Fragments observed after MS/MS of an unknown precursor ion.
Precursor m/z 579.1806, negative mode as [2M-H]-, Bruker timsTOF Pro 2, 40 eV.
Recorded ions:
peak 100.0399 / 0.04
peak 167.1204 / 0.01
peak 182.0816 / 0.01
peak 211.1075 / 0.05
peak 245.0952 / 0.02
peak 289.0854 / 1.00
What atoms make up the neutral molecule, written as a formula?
C11H18N2O5S
SMILES:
CS(=O)(=O)N1CCCC(C(=O)NC2(C(=O)O)CC2)C1
